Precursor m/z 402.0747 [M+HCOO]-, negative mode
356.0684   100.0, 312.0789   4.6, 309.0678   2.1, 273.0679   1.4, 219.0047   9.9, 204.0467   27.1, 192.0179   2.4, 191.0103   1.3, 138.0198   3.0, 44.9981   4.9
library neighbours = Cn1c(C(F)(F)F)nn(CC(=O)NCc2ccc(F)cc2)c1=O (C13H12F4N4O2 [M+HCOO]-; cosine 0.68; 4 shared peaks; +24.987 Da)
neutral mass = 357.0761
formula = C17H12FN3O5
fragments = 356.0684 C17H11FN3O5-; 312.0789 C16H11FN3O3-; 219.0047 C9H3N2O5-
rdbe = 13
smiles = O=C(Cn1c(=O)oc2cc([N+](=O)[O-])ccc21)N1CCc2ccc(F)cc21
instrument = Orbitrap ID-X
collision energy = 20% (normalized)
